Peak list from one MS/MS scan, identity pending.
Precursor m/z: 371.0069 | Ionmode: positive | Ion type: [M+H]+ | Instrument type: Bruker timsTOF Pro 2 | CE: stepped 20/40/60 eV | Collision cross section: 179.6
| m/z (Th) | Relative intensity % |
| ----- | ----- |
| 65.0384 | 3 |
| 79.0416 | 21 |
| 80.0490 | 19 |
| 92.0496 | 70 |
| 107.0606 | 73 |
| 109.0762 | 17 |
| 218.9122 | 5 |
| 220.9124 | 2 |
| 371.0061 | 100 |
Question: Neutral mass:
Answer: 369.9987
Question: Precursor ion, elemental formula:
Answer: C14H16BrN2O3S+
Question: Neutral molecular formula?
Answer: C14H15BrN2O3S
Question: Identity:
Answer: 5-bromo-2-ethoxy-N-[(pyridin-3-yl)methyl]benzene-1-sulfonamide
Question: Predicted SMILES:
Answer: CCOc1ccc(Br)cc1S(=O)(=O)NCc1cccnc1
